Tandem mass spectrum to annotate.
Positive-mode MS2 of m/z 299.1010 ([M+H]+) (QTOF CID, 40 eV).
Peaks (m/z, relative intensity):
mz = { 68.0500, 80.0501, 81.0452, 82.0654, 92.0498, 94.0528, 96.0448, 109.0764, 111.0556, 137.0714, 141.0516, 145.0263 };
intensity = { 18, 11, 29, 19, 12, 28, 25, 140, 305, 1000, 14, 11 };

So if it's [M+H]+, the molecule itself is 299.1010 - 1.0073 = 298.0937 Da.
Formula: C14H13F3N2O2, +2.7 ppm, RDBE 8 (one of 45 candidates at 10 ppm).
Which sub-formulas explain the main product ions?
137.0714 C7H9N2O+, loss of C7H5F3O
111.0556 C5H7N2O+, loss of C9H7F3O
109.0764 C6H9N2+, loss of C8H5F3O2
Identified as Cc1cnn(CCOc2ccc(C(F)(F)F)cc2)c(=O)c1 (molecular formula C14H13F3N2O2).
